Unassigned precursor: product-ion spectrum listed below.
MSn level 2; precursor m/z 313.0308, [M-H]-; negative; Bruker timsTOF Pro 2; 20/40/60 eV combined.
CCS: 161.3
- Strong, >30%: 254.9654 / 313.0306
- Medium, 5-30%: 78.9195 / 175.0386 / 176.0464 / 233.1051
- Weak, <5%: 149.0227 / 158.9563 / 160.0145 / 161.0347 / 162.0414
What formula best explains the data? C11H15BrN4O2. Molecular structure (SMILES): Cc1n[nH]c(C(=O)N2CCCNC(=O)C2C)c1Br.
